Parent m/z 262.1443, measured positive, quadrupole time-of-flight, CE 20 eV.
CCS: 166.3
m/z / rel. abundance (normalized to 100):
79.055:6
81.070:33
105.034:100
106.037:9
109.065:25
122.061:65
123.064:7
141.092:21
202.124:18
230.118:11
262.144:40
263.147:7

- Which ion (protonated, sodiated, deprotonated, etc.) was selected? [M+H]+
- Which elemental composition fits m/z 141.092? C8H13O2+
- Which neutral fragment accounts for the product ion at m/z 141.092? C7H7NO
- Which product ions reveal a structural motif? 105.034 = benzoyl
- Top-ranked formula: C15H19NO3
- From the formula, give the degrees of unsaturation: 7
- Resolved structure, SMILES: COC(=O)C1CCC(NC(=O)c2ccccc2)CC1
